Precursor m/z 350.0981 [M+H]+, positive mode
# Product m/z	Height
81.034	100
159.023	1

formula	C16H16FN3O3S
smiles	Cc1nc(S(=O)(=O)N(Cc2ccco2)c2cccc(F)c2)cn1C
instrument	Bruker timsTOF Pro 2
collision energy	40 eV
